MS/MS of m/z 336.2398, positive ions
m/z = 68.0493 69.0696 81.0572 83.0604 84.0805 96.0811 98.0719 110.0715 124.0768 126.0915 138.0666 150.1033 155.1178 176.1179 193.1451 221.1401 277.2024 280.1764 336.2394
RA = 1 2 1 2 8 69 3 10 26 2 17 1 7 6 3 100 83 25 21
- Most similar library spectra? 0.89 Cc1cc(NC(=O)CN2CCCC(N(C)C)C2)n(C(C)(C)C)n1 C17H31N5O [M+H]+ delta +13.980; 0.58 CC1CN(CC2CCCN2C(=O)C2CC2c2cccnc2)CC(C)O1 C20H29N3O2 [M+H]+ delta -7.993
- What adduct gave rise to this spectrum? [M+H]+
- What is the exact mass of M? 335.2321
- What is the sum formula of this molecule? C17H29N5O2
- What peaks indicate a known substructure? 84.0805 = tetrahydropyridinium (piperidine type)
- Name: N-(1-tert-butyl-3-methyl-1H-pyrazol-5-yl)-2-[2-(carbamoylmethyl)piperidin-1-yl]acetamide
- In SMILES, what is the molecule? Cc1cc(NC(=O)CN2CCCCC2CC(N)=O)n(C(C)(C)C)n1
- Which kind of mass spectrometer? Bruker timsTOF Pro 2
- Energy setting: 20/40/60 eV combined
- CCS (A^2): 183.7
